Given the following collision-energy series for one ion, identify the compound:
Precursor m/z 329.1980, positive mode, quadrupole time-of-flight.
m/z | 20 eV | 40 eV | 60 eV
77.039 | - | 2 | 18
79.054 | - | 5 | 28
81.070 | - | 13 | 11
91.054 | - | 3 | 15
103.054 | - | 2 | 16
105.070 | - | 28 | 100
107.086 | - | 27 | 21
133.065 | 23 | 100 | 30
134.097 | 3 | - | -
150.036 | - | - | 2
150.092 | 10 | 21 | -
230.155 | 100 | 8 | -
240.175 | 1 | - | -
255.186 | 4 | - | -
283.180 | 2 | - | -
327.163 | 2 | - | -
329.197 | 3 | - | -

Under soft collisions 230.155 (C15H20NO+) leads; under hard collisions 105.070 (C8H9+) leads.
adduct	[M+H]+
formula	C18H24N4O2
smiles	C1CCC(n2cc(CO)nn2)C(NC(=O)c2cc(C)ccc2C)C1
name	N-[(1S,2R)-2-[4-(hydroxymethyl)-1H-1,2,3-triazol-1-yl]cyclohexyl]-2,5-dimethylbenzamide
